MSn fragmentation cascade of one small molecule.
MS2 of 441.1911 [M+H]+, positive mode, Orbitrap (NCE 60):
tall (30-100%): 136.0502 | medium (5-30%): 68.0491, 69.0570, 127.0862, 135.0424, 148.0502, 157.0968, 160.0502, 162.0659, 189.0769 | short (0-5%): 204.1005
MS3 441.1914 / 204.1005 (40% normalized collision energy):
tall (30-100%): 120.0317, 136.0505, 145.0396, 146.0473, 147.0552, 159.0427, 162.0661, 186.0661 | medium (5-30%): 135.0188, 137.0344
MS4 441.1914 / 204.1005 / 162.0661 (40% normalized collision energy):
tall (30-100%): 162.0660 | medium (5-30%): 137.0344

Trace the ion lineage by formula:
C18H29N6O5S+, minus C8H17N2O4S gives C10H12N4O+, minus C2H4N gives C8H8N3O+
{"formula": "C18H28N6O5S", "smiles": "c1cc(NC(=O)N2CCN(CCOC)C(=O)C2)cnc1N1CCN(S(C)(=O)=O)CC1"}
